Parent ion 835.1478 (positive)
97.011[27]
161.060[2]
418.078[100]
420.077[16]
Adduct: [2M+H]+
Neutral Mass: 417.0705
Formula: C20H19NO5S2
Groups: amide; sulfone; benzene ring; thiophene
Smiles: Cc1ccc2c(=O)cc(C(=O)N(Cc3cccs3)C3CCS(=O)(=O)C3)oc2c1
Instrument: Bruker timsTOF Pro 2
Collision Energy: 20/40/60 eV combined
Ccs: 268.5
